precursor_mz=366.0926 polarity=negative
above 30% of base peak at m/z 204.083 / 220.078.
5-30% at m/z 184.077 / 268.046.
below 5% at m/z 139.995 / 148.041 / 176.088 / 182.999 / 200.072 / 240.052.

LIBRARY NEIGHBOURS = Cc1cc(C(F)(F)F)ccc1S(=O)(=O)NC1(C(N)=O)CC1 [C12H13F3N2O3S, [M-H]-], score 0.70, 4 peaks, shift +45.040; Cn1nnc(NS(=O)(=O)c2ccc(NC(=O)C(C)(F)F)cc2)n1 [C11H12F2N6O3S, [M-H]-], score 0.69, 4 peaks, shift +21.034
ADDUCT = [M-H]-
FORMULA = C16H18FN3O4S
PRECURSOR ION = C16H17FN3O4S-
FRAGMENTS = 268.046 C12H11FNO3S-, 204.083 C12H11FNO-, 184.077 C12H10NO-
GROUPS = amide, lactam, sulfonamide, benzene ring, piperazine
SMILES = O=C1CN(S(=O)(=O)c2ccc(C(=O)N3CCC=C(F)C3)cc2)CCN1
NAME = 4-[4-(5-fluoro-1,2,3,6-tetrahydropyridine-1-carbonyl)benzenesulfonyl]piperazin-2-one
INSTRUMENT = Bruker timsTOF Pro 2
COLLISION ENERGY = 40 eV
CCS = 173.8
